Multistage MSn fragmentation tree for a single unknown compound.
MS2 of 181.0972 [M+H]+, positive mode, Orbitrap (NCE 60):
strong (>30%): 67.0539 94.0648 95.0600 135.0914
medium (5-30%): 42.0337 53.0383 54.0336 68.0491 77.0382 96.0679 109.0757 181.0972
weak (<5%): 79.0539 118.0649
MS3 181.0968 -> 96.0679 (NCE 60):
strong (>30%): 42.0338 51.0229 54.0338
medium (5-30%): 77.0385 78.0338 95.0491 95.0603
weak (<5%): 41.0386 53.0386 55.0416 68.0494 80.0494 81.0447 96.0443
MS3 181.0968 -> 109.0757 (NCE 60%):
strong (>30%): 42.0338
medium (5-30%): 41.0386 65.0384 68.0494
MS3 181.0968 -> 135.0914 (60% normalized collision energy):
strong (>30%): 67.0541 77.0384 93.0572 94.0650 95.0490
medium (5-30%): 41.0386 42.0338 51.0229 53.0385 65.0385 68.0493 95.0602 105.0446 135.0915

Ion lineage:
C9H13N2O2+ -(C4H5O2)-> C5H8N2+
C9H13N2O2+ -(C3H4O2)-> C6H9N2+
C9H13N2O2+ -(CH2O2)-> C8H11N2+
1. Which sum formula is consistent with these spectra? C9H12N2O2
2. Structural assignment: Cc1ncc2n1CCC(C(=O)O)C2
